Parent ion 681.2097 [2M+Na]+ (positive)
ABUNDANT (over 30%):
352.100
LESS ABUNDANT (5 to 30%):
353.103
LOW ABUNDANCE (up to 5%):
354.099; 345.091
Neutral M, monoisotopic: 329.1097. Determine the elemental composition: C15H20FNO4S. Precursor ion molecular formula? C30H40F2N2NaO8S2+. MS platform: Bruker timsTOF Pro 2. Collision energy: 20 eV. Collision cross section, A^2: 246.0.
